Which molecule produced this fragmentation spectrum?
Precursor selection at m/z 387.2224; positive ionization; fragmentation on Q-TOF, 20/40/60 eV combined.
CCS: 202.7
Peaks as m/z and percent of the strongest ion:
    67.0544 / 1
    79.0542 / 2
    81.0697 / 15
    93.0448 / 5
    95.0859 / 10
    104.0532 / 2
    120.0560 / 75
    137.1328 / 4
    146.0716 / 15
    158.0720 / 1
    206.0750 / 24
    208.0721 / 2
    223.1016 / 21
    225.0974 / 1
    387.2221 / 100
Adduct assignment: [M+H]+
Which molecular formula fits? C21H30N4OS
What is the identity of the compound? N-[3-(methylsulfanyl)-1-{[1,2,4]triazolo[4,3-a]pyridin-3-yl}propyl]-decahydronaphthalene-2-carboxamide
Structure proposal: c1ccc2nnc(C(CCSC)NC(=O)C3CCC4CCCCC4C3)n2c1
